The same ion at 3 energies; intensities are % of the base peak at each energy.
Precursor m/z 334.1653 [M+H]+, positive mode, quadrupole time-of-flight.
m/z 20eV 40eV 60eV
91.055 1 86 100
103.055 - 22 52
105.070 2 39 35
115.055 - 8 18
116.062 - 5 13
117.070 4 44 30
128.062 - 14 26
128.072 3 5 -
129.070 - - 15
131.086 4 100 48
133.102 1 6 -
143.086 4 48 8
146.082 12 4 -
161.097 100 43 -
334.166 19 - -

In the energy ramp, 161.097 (C11H13O+) starts as the base peak and 91.055 (C7H7+) ends as it.
- Which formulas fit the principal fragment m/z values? 161.097 C11H13O+, 146.082 C6H12NO3+, 143.086 C11H11+, 131.086 C10H11+, 129.070 C10H9+, 128.062 C10H8+, 117.070 C9H9+, 116.062 C9H8+
- What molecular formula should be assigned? C18H23NO5
- Enter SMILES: O=C(O)CC1CN(C(=O)C2(c3ccccc3)CCOCC2)CCO1
